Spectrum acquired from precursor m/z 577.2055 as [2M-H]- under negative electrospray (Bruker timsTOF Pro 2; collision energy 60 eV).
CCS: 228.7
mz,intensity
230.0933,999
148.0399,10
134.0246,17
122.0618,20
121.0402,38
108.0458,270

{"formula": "C14H15N3O4", "groups": "carboxylic acid, amide, benzene ring, pyrazole", "smiles": "Cc1cnn(CC(=O)Nc2cccc(OCC(=O)O)c2)c1"}
